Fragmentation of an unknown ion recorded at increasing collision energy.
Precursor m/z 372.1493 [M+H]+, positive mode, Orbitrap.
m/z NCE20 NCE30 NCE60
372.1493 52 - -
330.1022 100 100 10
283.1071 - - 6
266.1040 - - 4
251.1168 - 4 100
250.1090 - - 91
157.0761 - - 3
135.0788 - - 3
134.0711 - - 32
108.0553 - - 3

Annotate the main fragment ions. 330.1022 C15H16N5O2S+; 250.1090 C14H12N5+
Molecular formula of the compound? C18H21N5O2S
Class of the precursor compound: Benzenesulfonyl compounds
Propose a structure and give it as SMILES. Cc1ncc(-c2ccnc(Nc3ccc(S(C)(=O)=O)cc3)n2)n1C(C)C
